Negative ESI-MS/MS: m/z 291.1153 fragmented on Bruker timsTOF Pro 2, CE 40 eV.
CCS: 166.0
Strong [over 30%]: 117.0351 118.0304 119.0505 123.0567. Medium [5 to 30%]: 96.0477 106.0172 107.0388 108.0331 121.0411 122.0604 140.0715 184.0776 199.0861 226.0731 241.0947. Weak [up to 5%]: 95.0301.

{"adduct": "[M-H]-", "formula": "C15H17FN2O3", "smiles": "O1CC(NC(=O)C2CCC(=O)N2C)(c2ccccc2F)C1"}
